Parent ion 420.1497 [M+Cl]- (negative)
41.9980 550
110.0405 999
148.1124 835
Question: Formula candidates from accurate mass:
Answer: C21H24FN3O3 (+0.3 ppm), C13H25F6N3O3 (+0.7 ppm), C11H22F3N9O3 (+1.4 ppm), C9H24F5N9S (+1.9 ppm); 39 CHNOPSFCl formulas within 5 ppm
Question: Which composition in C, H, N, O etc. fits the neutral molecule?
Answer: C21H24FN3O3
Question: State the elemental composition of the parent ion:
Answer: C21H24ClFN3O3-
Question: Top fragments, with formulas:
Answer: 110.0405 C6H5FN-; 41.9980 CNO-
Question: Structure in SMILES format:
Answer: CC(C)(C)c1ccc(NC(=O)NCC2CN(c3ccc(F)cc3)C(=O)O2)cc1
Question: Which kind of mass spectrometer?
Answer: Orbitrap ID-X
Question: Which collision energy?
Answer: 60% (normalized)
